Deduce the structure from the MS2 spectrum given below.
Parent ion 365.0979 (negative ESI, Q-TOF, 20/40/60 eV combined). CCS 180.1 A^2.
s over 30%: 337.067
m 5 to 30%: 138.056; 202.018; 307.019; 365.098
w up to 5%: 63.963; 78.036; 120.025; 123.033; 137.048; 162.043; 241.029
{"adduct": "[M-H]-", "neutral_mass": "366.1050", "precursor_ion": "C17H18FN2O4S-", "fragments": "337.067 C15H14FN2O4S-, 307.019 C13H8FN2O4S-, 202.018 C7H8NO4S-, 138.056 C7H8NO2-, 123.033 C6H5NO2-", "neutral_losses": "C2H4 (ethylene) to 337.067", "formula": "C17H19FN2O4S", "rdbe": "9", "groups": "ester; methoxy; sulfonamide; benzene ring; aryl fluoride", "smiles": "COC(=O)c1cc(S(=O)(=O)NC2(c3ccc(F)cc3)CCC2)cn1C"}
